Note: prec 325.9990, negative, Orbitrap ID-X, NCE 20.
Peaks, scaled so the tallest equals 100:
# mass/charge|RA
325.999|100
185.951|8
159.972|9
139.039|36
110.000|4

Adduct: [M-H]-
Formula: C14H11Cl2NO4
Fragments: 185.951 C7H2Cl2NO-, 139.039 C7H7O3-
Smiles: CCOc1coc(C(=O)Nc2ccc(Cl)c(Cl)c2)cc1=O
Name: N-(3,4-dichlorophenyl)-5-ethoxy-4-oxo-4H-pyran-2-carboxamide
